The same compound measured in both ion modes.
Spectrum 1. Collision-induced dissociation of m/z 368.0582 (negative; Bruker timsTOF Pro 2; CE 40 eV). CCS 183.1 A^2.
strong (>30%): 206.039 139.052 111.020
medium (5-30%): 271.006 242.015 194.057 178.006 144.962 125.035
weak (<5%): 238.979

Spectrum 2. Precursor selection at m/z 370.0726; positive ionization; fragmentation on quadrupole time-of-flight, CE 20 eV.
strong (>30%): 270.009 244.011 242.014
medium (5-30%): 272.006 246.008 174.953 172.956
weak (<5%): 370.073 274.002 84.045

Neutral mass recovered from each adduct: 369.0655 from 368.0582 as [M-H]-; 369.0653 from 370.0726 as [M+H]+.
- Molecular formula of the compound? C16H17Cl2N3O3
- What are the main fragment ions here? from the [M-H]- precursor, 242.015 C11H10Cl2NO-, 206.039 C11H9ClNO-, 144.962 C6H3Cl2-, 139.052 C6H7N2O2-, 111.020 C4H3N2O2-
- Structure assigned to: 1-(3,5-dichlorobenzoyl)-N-(5-oxopyrrolidin-3-yl)pyrrolidine-2-carboxamide
- Proposed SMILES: O=C1CC(NC(=O)C2CCCN2C(=O)c2cc(Cl)cc(Cl)c2)CN1
